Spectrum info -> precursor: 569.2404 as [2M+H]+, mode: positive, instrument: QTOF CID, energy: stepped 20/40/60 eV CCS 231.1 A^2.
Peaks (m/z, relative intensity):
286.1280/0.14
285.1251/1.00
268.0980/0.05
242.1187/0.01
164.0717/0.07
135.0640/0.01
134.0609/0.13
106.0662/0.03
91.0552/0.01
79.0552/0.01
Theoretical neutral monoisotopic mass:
284.1161
Best-fit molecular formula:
C16H16N2O3
Main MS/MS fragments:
285.1251 C16H17N2O3+, 268.0980 C16H14NO3+, 164.0717 C9H10NO2+, 134.0609 C8H8NO+, 106.0662 C7H8N+
Compound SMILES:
NC(=O)c1ccc(CN2C(=O)C3CC=CCC3C2=O)cc1
What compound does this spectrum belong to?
4-[(1,3-dioxo-2,3,3a,4,7,7a-hexahydro-1H-isoindol-2-yl)methyl]benzamide
